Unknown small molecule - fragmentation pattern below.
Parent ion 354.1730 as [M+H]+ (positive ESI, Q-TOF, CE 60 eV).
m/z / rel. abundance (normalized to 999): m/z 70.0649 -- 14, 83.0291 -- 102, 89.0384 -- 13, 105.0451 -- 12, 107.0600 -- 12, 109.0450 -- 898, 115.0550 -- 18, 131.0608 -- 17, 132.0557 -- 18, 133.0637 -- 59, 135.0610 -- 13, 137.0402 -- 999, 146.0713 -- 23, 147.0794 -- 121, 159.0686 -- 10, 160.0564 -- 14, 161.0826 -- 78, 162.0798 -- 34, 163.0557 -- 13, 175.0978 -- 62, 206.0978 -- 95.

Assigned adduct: [M+H]+. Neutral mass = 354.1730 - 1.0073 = 353.1657 Da.
A 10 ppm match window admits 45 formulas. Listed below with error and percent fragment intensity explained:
C19H20FN5O +1.5 ppm, 100%
C16H21F2N5O2 -1.7 ppm, 100%
C17H25FN3O2P -3.2 ppm, 100%
C18H25ClFN3O -3.7 ppm, 100%
Candidates C19H20FN5O and C16H21F2N5O2 explain the spectrum equally; C19H20FN5O is correct (+1.5 ppm, RDBE 12).
Top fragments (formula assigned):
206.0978 C12H13FNO+, loss of C7H8N4
175.0978 C9H11N4+, loss of C10H10FNO
161.0826 C8H9N4+, loss of C11H12FNO
137.0402 C8H6FO+, loss of C11H15N5
109.0450 C7H6F+, loss of C12H15N5O; fluorobenzyl
Fragment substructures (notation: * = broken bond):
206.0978 *CCN(CC*)C(=O)c1ccc(C)c(F)c1
137.0402 *C(=O)c1ccc(C)c(F)c1
109.0450 *c1ccc(C)c(F)c1
Identified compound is 1-(3-fluoro-4-methylbenzoyl)-4-{1-methyl-1H-pyrazolo[3,4-b]pyridin-4-yl}piperazine; C19H20FN5O; Cc1ccc(C(=O)N2CCN(c3ccnc4c3cnn4C)CC2)cc1F
